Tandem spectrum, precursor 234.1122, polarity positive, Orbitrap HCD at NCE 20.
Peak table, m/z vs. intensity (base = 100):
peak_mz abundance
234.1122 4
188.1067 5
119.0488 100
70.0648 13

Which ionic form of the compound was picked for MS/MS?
[M+H]+
Formula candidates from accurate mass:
C11H17F2NS (-0.2 ppm), C13H15NO3 (-1.2 ppm), C7H16N5O2P (+3.3 ppm), C6H15N7OS (-4.1 ppm), C8H15F4NO2 (+4.4 ppm); 6 CHNOPSFCl formulas within 5 ppm
Elemental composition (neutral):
C13H15NO3
Peak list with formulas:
188.1067 C12H14NO+; 119.0488 C8H7O+; 70.0648 C4H8N+
Neutral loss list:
CH2O2 (formic acid (or H2O + CO)) to 188.1067
Which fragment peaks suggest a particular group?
70.0648 = pyrrolinium (proline/pyrrolidine immonium)
Best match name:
(2R)-1-(3-methylbenzoyl)pyrrolidine-2-carboxylic acid
Structure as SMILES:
Cc1cccc(C(=O)N2CCCC2C(=O)O)c1
